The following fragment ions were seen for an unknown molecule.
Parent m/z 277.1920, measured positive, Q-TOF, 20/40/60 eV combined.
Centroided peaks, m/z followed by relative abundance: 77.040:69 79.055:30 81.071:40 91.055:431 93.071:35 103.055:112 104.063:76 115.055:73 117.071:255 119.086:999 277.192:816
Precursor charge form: [M+H]+. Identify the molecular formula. C16H24N2O2. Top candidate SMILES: CCc1ccccc1CNC(=O)NC1CCC(O)CC1. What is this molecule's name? 3-[(2-ethylphenyl)methyl]-1-(4-hydroxycyclohexyl)urea.
